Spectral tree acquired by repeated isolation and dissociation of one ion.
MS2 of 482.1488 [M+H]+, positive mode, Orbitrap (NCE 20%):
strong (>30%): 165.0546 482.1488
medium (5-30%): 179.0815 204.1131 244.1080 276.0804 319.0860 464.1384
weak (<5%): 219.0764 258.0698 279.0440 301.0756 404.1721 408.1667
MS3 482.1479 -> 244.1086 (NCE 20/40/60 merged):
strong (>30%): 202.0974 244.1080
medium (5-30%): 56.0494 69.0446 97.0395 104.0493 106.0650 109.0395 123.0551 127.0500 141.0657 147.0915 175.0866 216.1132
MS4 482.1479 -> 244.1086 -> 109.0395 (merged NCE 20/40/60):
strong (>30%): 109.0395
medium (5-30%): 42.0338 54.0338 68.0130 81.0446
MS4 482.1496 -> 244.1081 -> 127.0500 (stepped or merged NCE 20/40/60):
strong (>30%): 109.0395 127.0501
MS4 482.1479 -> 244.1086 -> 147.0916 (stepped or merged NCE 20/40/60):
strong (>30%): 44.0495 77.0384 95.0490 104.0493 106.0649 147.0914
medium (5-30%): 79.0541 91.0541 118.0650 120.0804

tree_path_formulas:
C23H24N5O5S+ -(C10H10N2O3S)-> C13H14N3O2+ -(C8H9NO)-> C5H5N2O+
C23H24N5O5S+ -(C10H10N2O3S)-> C13H14N3O2+ -(C4H3NO2)-> C9H11N2+
- Give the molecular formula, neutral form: C23H23N5O5S
- Can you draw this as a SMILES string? COc1ccc(-c2nnc(SCC(=O)Nc3c(C)n(C)n(-c4ccccc4)c3=O)o2)cc1OC
